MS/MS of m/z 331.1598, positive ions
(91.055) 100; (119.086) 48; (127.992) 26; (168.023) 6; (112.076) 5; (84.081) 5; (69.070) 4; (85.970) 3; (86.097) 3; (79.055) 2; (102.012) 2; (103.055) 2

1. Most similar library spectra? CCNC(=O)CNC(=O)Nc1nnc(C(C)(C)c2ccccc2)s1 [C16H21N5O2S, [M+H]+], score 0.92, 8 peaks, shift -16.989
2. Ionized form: [M+H]+
3. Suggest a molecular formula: C17H22N4OS
4. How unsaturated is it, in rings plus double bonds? 9
5. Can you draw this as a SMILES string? CC1CCCN1C(=O)Nc1nnc(C(C)(C)c2ccccc2)s1
6. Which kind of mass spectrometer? Bruker timsTOF Pro 2
7. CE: 60 eV
8. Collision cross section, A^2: 184.0
